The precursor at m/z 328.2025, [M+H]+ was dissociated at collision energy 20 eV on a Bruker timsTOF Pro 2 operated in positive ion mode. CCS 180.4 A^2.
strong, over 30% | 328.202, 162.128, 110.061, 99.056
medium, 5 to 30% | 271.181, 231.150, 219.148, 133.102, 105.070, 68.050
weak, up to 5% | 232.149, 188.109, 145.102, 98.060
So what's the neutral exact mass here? 327.1947
Precursor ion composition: C19H26N3O2+
Main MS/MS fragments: 231.150 C14H19N2O+, 219.148 C13H19N2O+, 162.128 C11H16N+, 133.102 C10H13+, 110.061 C6H8NO+, 105.070 C8H9+, 99.056 C4H7N2O+, 68.050 C4H6N+
Fragment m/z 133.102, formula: C10H13+
From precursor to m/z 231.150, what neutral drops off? C5H7NO
From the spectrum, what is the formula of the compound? C19H25N3O2
Determine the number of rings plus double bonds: 9
Functional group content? urea, benzene ring
Translate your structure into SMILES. Cc1ccccc1C1(CNC(=O)N(C)Cc2c(C)noc2C)CC1
Identify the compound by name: 1-[(3,5-dimethyl-1,2-oxazol-4-yl)methyl]-1-methyl-3-{[1-(2-methylphenyl)cyclopropyl]methyl}urea
